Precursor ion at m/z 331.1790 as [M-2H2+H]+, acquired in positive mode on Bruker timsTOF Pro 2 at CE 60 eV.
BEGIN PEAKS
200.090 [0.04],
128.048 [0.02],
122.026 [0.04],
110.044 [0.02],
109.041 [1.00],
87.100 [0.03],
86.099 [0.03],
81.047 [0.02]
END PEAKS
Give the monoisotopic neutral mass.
334.2045
Which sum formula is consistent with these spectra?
C22H26N2O
Structure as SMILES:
O=C1CC(CNCc2ccc3c(c2)CCC3)CN1Cc1ccccc1
